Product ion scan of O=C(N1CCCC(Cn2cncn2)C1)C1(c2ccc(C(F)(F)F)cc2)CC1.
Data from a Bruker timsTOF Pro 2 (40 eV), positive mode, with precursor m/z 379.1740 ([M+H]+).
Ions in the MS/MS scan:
116.0625;23
165.0516;329
185.0580;999
213.0530;47
359.1698;50
CCS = 189.0
